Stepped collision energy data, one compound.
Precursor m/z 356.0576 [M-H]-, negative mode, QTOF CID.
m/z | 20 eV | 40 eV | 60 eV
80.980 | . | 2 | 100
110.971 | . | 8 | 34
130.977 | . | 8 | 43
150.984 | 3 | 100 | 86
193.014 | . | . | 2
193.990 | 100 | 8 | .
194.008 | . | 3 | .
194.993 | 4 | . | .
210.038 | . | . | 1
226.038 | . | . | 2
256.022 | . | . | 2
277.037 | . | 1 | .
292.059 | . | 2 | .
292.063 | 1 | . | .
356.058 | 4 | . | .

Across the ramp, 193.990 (C6H3F3NOS-) is the base peak at the low end and 80.980 (C4HS-) at the high end.
1. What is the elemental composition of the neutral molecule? C16H14F3NO3S
2. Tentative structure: CC(CNC(=O)c1cscc1C(F)(F)F)(C(=O)O)c1ccccc1
